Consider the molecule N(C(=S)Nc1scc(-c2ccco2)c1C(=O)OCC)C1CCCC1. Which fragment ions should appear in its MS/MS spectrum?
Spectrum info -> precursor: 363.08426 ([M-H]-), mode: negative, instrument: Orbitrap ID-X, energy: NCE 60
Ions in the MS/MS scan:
65.99781; 3
107.99035; 10
134.00582; 100 (C7H4NS-)
162.00058; 9 (C8H4NOS-)
189.99525; 48 (C9H4NO2S-)
